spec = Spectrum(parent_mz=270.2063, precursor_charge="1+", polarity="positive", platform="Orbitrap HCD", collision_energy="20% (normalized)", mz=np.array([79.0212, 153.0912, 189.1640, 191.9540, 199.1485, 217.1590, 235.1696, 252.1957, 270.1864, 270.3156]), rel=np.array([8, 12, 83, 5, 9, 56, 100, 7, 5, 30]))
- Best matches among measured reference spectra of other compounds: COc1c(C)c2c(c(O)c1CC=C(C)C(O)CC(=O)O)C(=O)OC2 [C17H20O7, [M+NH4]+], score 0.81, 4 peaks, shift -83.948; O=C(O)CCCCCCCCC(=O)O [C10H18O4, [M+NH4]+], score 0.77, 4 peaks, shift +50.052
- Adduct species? [M+NH4]+
- Uncharged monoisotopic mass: 252.1725
- Suggest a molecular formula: C15H24O3
- Which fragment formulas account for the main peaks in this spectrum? 235.1696 C15H23O2+; 217.1590 C15H21O+; 189.1640 C14H21+
